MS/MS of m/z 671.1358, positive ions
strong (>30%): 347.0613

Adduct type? [2M+Na]+
Molecular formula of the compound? C15H11F3N2O3
Formula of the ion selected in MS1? C30H22F6N4NaO6+
MS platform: Bruker timsTOF Pro 2
CE: stepped 20/40/60 eV
CCS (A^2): 228.8
